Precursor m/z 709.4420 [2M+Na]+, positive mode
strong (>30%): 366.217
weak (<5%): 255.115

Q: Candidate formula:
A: C20H29N3O2
Q: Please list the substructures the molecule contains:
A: amide, tertiary amine, benzene ring, piperidine
Q: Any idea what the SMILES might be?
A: CC1CCN(CC(=O)Nc2ccccc2C(=O)NC2CCCC2)CC1
Q: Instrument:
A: Bruker timsTOF Pro 2
Q: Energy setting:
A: 60 eV
Q: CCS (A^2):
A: 284.4
